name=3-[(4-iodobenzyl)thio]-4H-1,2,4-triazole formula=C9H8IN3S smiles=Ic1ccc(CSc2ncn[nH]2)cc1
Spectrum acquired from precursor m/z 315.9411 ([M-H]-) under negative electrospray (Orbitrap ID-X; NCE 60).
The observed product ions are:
98.9888,1.00
57.9750,0.32
70.9828,0.05
126.9040,0.03
